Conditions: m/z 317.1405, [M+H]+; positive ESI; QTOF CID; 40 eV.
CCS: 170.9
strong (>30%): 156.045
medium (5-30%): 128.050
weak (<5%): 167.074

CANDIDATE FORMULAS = C11H18ClFN8 (+1.7 ppm), C19H16N4O (+2.6 ppm), C13H26F2O2S2 (-3.2 ppm), C15H22ClFN2O2 (-6.8 ppm), C8H22ClFN8S (-9.0 ppm); 46 CHNOPSFCl formulas within 10 ppm
FORMULA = C19H16N4O
PRECURSOR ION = C19H17N4O+
NAME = N-(1-ethyl-1H-1,3-benzodiazol-2-yl)quinoline-8-carboxamide
SMILES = CCn1c(NC(=O)c2cccc3cccnc23)nc2ccccc21
